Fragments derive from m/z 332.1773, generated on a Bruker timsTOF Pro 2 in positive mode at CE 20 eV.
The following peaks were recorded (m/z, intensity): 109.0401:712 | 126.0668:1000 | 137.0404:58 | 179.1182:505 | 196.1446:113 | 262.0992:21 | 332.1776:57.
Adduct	[M+H]+
Formula	C18H22FN3O2
Smiles	CCC(CC)n1nc(C(=O)NC2COc3cccc(F)c32)cc1C
